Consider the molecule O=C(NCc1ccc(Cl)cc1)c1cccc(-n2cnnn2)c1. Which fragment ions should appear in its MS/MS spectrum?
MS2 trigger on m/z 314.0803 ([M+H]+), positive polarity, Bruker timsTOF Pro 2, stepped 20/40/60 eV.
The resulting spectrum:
MZ Int. ion
89.0393 14 C7H5+
90.0462 9 C7H6+
92.0507 3 C6H6N+
99.0013 3
117.0457 4
119.0610 17
125.0159 100 C7H6Cl+
145.0403 6
145.0526 3
314.0835 12
CCS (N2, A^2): 186.8
